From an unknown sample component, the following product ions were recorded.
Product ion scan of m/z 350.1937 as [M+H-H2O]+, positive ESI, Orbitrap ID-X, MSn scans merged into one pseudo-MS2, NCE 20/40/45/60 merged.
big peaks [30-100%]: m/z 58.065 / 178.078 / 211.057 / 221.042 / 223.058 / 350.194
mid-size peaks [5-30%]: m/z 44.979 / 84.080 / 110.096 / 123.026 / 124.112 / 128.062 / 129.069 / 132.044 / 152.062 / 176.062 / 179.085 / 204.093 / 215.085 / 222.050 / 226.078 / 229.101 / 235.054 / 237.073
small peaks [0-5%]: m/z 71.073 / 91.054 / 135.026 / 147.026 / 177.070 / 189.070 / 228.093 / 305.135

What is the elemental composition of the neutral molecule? C23H29NOS
Structural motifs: alcohol; tertiary amine; thioether; benzene ring
Which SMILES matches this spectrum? CN(C)CC1CCCCC1C1(O)c2ccccc2CSc2ccccc21
Compound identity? 11-)2-)(dimethylamino)methyl(cyclohexyl(-6H-benzo)c()1(benzothiepin-11-ol
